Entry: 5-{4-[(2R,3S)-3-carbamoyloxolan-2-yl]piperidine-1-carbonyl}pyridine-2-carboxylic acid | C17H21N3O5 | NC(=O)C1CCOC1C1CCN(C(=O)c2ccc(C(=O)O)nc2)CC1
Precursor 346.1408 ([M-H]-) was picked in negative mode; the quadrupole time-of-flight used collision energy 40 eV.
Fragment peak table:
over 30%: m/z 121.0405; 229.1345
5 to 30%: m/z 78.0353; 95.0871; 134.0481; 241.1392
up to 5%: m/z 107.0496; 122.0375; 123.0653; 150.0923; 193.0964; 227.1191; 242.1306; 259.1499; 272.1459; 274.1205
Ion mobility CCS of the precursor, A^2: 191.8
